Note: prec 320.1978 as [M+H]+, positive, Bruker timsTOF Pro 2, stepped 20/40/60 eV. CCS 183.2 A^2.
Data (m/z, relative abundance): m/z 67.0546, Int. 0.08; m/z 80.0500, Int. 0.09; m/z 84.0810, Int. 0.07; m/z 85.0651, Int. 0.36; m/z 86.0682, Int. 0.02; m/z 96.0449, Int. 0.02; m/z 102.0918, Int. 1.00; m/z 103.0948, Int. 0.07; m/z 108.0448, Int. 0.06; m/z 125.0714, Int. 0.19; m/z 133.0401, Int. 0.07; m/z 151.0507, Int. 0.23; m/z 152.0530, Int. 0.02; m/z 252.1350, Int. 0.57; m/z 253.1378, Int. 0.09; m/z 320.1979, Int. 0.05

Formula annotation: C17H25N3O3
Any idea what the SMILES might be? O=C(NCc1ccnc(OC2CCCC2)c1)NCC1CCCO1
Identity: 1-{[2-(cyclopentyloxy)pyridin-4-yl]methyl}-3-[(oxolan-2-yl)methyl]urea
